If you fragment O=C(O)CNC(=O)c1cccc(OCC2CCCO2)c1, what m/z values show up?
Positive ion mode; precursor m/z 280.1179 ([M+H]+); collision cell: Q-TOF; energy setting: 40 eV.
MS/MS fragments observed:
85.066 , 6 (C5H9O+) / 93.034 , 39 (C6H5O+) / 105.071 , 4 (C8H9+) /
121.029 , 100 (C7H5O2+) / 205.087 , 20 (C12H13O3+)
